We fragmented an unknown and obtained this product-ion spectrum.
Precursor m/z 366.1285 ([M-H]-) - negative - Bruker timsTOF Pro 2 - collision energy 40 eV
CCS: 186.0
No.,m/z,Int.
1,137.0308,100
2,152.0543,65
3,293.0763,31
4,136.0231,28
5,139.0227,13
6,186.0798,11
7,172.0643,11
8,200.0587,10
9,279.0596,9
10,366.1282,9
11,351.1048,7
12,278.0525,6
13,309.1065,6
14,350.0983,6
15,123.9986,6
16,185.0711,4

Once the [M-H]- adduct is accounted for, M = 366.1285 + 1.0073 = 367.1358 Da.
Note: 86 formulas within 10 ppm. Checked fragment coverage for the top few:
C20H21N3O2S +0.9 ppm, 100%
C12H17N9O5 +1.4 ppm, 98%
C10H19F2N9O2S +2.0 ppm, 100%
C15H22ClN7S +3.2 ppm, 100%
Tied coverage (C20H21N3O2S / C15H22ClN7S). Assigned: C20H21N3O2S | +0.9 ppm | RDBE 12
Reading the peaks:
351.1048 C19H17N3O2S-, loss of a methyl radical (CH3)
200.0587 C11H8N2O2-, loss of C9H12NS
186.0798 C11H10N2O-, loss of C9H10NOS
172.0643 C10H8N2O-, loss of C10H12NOS
152.0543 C8H10NS-, loss of C12H10N2O2
137.0308 C7H7NS-, loss of C13H13N2O2
136.0231 C7H6NS-, loss of C13H14N2O2
These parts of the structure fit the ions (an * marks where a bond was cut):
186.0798 *c1nc(-c2cccc(OC)c2)[nH]c1C
152.0543 *N(C)c1cccc(SC)c1
The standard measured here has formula C20H21N3O2S and structure COc1cccc(-c2nc(C(=O)N(C)c3cccc(SC)c3)c(C)[nH]2)c1.
